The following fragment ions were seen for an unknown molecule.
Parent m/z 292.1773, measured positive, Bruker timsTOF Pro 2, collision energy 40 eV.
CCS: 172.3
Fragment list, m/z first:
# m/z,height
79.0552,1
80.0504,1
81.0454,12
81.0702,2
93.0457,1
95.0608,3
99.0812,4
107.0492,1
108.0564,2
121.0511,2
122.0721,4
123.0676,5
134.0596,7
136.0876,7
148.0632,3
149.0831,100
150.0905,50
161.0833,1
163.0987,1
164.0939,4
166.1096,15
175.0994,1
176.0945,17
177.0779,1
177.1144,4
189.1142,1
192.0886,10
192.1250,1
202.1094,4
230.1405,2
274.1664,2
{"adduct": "[M+H]+", "formula": "C14H21N5O2", "smiles": "Cn1nc(CC)c2c(NC(=O)C3CCCOC3C)n[nH]c21"}
